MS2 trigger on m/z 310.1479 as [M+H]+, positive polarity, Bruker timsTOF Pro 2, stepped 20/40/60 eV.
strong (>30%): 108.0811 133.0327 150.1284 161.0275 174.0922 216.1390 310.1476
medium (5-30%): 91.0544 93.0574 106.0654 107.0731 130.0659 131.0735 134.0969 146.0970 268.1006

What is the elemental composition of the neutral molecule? C16H23NO3S
Proposed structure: Cc1ccc(N(C(=O)CC2CCS(=O)(=O)C2)C(C)C)cc1
